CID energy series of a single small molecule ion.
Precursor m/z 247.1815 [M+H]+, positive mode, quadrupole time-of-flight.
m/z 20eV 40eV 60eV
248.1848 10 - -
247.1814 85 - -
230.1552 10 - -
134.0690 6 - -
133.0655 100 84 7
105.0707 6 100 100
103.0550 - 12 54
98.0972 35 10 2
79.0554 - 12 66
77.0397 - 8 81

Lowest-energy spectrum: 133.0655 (C9H9O+) on top. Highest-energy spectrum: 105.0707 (C8H9+) on top.
FRAGMENTS: 133.0655 C9H9O+, 105.0707 C8H9+, 103.0550 C8H7+, 98.0972 C6H12N+, 79.0554 C6H7+, 77.0397 C6H5+
FORMULA: C15H22N2O
SMILES: Cc1ccc(C)c(C(=O)NC2CNCCC2C)c1
